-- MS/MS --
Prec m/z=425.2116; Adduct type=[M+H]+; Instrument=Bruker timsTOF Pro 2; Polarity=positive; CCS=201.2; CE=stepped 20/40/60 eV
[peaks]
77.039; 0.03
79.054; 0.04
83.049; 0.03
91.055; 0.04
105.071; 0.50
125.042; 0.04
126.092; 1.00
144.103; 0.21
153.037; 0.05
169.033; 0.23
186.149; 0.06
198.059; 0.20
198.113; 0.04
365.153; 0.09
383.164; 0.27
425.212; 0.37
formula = C21H32N2O5S
smiles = Cc1ccc(C)c(S(=O)(=O)NCCC(=O)N2CCCC(CC(=O)OC(C)C)C2)c1
